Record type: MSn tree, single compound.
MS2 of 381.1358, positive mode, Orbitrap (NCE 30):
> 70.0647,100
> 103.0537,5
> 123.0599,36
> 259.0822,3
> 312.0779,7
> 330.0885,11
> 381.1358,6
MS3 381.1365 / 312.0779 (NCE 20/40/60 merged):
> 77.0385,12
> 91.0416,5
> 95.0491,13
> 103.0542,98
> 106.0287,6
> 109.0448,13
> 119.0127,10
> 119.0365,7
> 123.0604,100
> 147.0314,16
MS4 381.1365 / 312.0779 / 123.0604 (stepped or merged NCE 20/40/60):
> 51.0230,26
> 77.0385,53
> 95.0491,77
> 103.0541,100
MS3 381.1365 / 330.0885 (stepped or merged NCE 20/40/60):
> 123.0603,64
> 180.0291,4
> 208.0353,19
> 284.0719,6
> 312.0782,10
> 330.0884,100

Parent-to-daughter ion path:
C20H18FN4O3+, minus C4H7N gives C16H11FN3O3+, minus C8H3N3O3 gives C8H8F+
C20H18FN4O3+, minus CH6FN gives C19H12N3O3+
{"adduct": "[M+H]+", "formula": "C20H17FN4O3", "smiles": "O=C1c2cc3nnn(CCc4cccc(F)c4)c(=O)c3cc2OCN1C1CC1", "name": "Tulrampator"}
